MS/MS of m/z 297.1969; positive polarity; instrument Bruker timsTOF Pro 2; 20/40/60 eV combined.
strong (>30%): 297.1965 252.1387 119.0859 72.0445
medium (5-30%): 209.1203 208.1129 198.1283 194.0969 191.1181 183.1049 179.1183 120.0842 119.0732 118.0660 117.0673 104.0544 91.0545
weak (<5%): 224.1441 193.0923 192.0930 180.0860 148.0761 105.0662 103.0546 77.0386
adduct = [M+H]+
formula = C19H24N2O
smiles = Cc1ccc(CCNc2cc(C(=O)N(C)C)ccc2C)cc1
